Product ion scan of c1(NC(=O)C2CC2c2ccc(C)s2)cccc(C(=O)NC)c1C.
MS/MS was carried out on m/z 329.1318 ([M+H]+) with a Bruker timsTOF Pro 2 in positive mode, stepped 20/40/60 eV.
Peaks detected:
131.058/10.6 132.059/10.3 137.043/36.5 147.027/8.1 150.014/17.3 165.038/31.4 298.091/100.0 329.134/17.2.
Ion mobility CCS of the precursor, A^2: 181.2
